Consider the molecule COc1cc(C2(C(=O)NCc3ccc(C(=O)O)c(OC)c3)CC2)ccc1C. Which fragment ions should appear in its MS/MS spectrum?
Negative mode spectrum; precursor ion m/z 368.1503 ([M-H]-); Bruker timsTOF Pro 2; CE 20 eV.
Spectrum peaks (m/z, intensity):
146.0719(33)
162.0537(86)
162.0577(36) C9H8NO2-
309.1375(126) C19H19NO3-
324.1607(999) C20H22NO3-
368.1524(36) C21H22NO5-
CCS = 197.4
